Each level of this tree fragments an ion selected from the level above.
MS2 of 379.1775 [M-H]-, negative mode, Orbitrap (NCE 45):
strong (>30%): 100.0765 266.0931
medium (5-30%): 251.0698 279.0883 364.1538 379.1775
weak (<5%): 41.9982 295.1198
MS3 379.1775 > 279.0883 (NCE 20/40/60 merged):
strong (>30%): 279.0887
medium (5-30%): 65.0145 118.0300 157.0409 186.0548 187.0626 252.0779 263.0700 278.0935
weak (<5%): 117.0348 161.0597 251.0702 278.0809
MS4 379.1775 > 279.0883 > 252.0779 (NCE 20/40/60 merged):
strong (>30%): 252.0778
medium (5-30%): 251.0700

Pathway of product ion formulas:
C21H23N4O3- -(C6H12O)-> C15H11N4O2- -(CHN)-> C14H10N3O2-
formula	C21H24N4O3
smiles	COc1ccc(-c2cc3nc4c(c(=O)n3[nH]2)CN(C(=O)CC(C)C)CC4)cc1
